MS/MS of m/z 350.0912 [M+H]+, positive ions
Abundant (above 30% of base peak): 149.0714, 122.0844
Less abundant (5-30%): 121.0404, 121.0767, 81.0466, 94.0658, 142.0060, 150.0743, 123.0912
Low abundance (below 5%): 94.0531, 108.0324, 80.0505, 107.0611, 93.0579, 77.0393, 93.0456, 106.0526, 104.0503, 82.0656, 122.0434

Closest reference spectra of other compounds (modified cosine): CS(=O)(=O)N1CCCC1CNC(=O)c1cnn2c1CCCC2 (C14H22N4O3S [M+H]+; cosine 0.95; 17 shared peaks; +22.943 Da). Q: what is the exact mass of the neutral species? 349.0829. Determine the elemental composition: C16H16ClN3O4. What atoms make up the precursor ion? C16H17ClN3O4+. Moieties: carboxylic acid, amide, benzene ring, pyrazole, aryl chloride. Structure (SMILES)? O=C(O)COc1ccc(NC(=O)c2cnn3c2CCCC3)cc1Cl. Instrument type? Bruker timsTOF Pro 2. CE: 60 eV. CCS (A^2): 187.2.
